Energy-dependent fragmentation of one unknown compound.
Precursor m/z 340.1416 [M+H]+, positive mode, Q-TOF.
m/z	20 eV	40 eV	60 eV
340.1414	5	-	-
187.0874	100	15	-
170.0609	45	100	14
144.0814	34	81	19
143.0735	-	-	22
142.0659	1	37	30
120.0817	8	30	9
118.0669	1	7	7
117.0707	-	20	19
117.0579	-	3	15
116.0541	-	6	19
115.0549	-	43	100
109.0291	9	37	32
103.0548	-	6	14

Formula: C17H17N5O3
Smiles: o1ccc(C(=O)NC(C)c2ccc(-n3cc(C(N)=O)nn3)cc2)c1C
